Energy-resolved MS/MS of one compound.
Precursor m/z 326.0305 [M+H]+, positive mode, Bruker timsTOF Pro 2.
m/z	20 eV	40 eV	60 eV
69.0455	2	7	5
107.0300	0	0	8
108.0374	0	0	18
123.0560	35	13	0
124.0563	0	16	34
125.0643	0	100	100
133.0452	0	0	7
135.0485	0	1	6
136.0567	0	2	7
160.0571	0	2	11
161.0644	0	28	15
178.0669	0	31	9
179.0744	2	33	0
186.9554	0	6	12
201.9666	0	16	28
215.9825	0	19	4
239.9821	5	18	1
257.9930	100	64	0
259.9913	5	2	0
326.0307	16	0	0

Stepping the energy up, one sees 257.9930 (C10H10BrFNO+) lose its lead to 125.0643 (C7H8FN+).
1. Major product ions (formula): 257.9930 C10H10BrFNO+, 239.9821 C10H8BrFN+, 215.9825 C8H8BrFN+, 201.9666 C7H6BrFN+, 186.9554 C7H5BrF+, 179.0744 C10H10FNO+, 178.0669 C10H9FNO+, 161.0644 C10H8FN+
2. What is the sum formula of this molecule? C13H13BrFN3O
3. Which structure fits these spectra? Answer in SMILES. Cc1cc(F)c(Br)cc1NC(=O)CCn1cccn1
4. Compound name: N-(5-bromo-4-fluoro-2-methylphenyl)-3-(1H-pyrazol-1-yl)propanamide
